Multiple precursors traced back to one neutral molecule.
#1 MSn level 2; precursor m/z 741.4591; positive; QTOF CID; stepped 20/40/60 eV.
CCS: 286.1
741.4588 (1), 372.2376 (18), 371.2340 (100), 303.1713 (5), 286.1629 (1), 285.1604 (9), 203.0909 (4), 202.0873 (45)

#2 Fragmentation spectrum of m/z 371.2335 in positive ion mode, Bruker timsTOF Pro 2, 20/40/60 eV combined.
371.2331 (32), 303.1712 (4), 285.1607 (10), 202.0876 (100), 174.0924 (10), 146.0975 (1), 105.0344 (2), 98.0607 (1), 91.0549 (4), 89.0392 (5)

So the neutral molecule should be 370.2259 from 741.4591 as [2M+H]+, 370.2262 from 371.2335 as [M+H]+.
Formula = C22H30N2O3
Fragments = from the [2M+H]+ precursor, 371.2340 C22H31N2O3+; 303.1713 C17H23N2O3+; 285.1604 C17H21N2O2+; 202.0873 C12H12NO2+
Smiles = C1CC(OC2CCCC2)CCN1C(=O)c1ccc(CN2CCCC2=O)cc1
Name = 1-({4-[4-(cyclopentyloxy)piperidine-1-carbonyl]phenyl}methyl)pyrrolidin-2-one
